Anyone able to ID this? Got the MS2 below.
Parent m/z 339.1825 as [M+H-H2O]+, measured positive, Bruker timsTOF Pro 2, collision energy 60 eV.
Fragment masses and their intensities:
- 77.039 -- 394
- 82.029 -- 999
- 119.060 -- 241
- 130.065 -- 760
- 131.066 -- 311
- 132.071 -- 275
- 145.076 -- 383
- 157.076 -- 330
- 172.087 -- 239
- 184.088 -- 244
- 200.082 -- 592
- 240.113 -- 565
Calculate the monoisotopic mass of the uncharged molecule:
356.1848
Major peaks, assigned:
240.113 C14H14N3O+, 200.082 C11H10N3O+, 82.029 C4H4NO+
Which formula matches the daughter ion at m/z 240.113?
C14H14N3O+
Provide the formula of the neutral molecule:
C19H24N4O3
Assigned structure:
COc1ccc(-n2nc(C(=O)NCC3CCN(C(C)=O)C3)cc2C)cc1
